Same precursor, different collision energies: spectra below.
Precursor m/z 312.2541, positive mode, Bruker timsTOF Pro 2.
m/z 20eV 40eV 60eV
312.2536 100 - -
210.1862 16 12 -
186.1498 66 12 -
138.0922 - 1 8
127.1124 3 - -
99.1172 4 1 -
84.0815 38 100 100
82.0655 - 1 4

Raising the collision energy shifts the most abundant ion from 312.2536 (C18H34NO3+) to 84.0815 (C5H10N+).
- Which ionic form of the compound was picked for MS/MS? [M+H]+
- Formula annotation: C18H33NO3
- Give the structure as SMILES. CCCC(CCC)C(=O)N1CCC(OCC2CCCO2)CC1
- Name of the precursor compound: 1-{4-[(oxolan-2-yl)methoxy]piperidin-1-yl}-2-propylpentan-1-one
